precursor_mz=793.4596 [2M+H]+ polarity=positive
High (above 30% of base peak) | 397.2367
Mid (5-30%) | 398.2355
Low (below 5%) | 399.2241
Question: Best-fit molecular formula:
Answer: C21H28N6O2
Question: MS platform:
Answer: Bruker timsTOF Pro 2
Question: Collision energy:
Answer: 20 eV
Question: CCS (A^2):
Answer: 283.2
